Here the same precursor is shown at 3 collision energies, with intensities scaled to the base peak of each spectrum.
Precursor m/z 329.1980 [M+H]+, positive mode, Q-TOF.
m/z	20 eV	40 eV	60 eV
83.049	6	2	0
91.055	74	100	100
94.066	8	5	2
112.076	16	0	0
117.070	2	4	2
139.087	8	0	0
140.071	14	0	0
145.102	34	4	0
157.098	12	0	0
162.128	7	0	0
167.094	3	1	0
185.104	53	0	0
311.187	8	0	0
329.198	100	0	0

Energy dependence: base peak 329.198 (C18H25N4O2+) at low CE -> 91.055 (C7H7+) at high CE.
Which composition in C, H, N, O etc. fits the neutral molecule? C18H24N4O2
Best-matching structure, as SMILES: CC(O)Cc1cn(CC(=O)NC(Cc2ccccc2)C2CC2)nn1
